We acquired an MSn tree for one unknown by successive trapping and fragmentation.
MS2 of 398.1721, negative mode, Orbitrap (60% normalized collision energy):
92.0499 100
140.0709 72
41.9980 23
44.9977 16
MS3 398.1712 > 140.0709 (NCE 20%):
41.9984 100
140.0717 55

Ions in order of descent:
C21H24N3O5- -(C14H14N2O3)-> C7H10NO2-
1. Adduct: [M+HCOO]-
2. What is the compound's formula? C20H23N3O3
3. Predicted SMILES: c1ccccc1NC(=O)OC1CCCC(NC(=O)Nc2ccccc2)C1
